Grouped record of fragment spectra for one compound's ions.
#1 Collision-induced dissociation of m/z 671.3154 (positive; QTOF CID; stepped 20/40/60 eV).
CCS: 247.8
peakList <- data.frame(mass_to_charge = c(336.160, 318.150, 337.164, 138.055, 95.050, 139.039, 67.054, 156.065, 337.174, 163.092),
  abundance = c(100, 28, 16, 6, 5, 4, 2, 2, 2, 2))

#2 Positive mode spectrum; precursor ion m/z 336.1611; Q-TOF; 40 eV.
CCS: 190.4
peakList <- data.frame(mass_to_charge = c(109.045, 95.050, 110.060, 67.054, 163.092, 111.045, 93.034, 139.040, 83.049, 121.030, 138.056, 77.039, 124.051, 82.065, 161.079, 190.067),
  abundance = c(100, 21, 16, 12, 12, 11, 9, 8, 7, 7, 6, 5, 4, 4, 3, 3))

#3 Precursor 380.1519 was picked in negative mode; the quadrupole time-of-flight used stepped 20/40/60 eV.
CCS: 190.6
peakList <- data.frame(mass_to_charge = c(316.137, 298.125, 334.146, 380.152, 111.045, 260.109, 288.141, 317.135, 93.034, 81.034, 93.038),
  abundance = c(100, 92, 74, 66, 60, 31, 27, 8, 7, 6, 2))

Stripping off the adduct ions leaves 335.1541 from 671.3154 as [2M+H]+; 335.1538 from 336.1611 as [M+H]+; 335.1537 from 380.1519 as [M+HCOO]-.
{"formula": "C18H22FNO4", "fragments": "from the [M+H]+ precursor, 163.092 C11H12F+, 111.045 C6H7O2+, 110.060 C6H8NO+, 109.045 C7H6F+, 67.054 C5H7+", "smiles": "O=C(NC1CCC(c2cccc(F)c2)C1)C1=CC(O)C(O)C(O)C1", "name": "(3R,4S,5R)-N-[3-(3-fluorophenyl)cyclopentyl]-3,4,5-trihydroxycyclohex-1-ene-1-carboxamide"}
